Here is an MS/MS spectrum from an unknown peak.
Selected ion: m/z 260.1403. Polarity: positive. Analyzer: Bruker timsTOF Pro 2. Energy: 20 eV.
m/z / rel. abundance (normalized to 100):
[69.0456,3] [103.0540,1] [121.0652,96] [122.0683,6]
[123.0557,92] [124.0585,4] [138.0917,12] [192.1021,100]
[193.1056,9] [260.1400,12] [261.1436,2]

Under [M+H]+, neutral M equals 260.1403 - 1.0073 = 259.1330 Da.
13 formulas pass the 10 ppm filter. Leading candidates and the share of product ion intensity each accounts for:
C11H18FN3O3 -0.8 ppm, 62%
C14H17N3O2 +3.7 ppm, 93%
C9H18ClN7 +7.0 ppm, 89%
Final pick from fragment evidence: C14H17N3O2, at +3.7 ppm, RDBE 8.
Fragment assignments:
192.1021 C11H14NO2+, loss of C3H4N2
138.0917 C8H12NO+, loss of C6H6N2O
123.0557 C6H7N2O+, loss of C8H11NO
121.0652 C8H9O+, loss of C6H9N3O
69.0456 C3H5N2+, loss of C11H13NO2
Q: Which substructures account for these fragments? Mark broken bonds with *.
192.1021 *CCC(=O)NCCc1ccc(O)cc1
138.0917 *NCCc1ccc(O)cc1
123.0557 *C(=O)CCn1cccn1
121.0652 *CCc1ccc(O)cc1
Final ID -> O=C(CCn1cccn1)NCCc1ccc(O)cc1 | C14H17N3O2
